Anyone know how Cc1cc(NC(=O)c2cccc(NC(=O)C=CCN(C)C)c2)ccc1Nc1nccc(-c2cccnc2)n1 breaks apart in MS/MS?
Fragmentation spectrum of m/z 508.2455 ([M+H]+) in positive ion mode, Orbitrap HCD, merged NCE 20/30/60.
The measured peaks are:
112.076 999 C6H10NO+
186.055 495 C11H8NO2+
158.060 289 C10H8NO+
82.065 265 C5H8N+
231.113 257 C13H15N2O2+
84.081 212 C5H10N+
508.245 165 C29H30N7O2+
130.065 157 C9H8N+
94.065 150 C6H8N+
176.071 107 C10H10NO2+
160.076 102 C10H10NO+
132.081 87 C9H10N+
